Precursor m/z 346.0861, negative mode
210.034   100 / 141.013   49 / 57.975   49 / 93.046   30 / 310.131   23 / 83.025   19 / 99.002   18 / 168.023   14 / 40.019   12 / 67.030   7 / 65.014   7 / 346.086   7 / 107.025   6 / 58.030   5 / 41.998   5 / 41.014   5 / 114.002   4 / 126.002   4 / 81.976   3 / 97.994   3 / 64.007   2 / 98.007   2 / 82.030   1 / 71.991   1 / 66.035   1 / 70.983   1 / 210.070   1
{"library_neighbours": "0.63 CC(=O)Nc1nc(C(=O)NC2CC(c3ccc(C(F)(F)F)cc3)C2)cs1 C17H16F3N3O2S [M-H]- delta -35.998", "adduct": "[M-H]-", "formula": "C16H17N3O4S", "diagnostic_ions": "41.998 = cyanate", "rdbe": "10", "smiles": "COc1ccc2c(c1)OCCN(C(=O)c1csc(NC(C)=O)n1)C2", "instrument": "Orbitrap ID-X, MSn scans merged into one pseudo-MS2", "collision_energy": "NCE 20/30/40/60 merged"}
